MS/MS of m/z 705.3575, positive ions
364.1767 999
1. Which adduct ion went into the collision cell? [2M+Na]+
2. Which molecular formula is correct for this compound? C18H23N5O2
3. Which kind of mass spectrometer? Bruker timsTOF Pro 2
4. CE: 20 eV
5. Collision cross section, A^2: 253.9
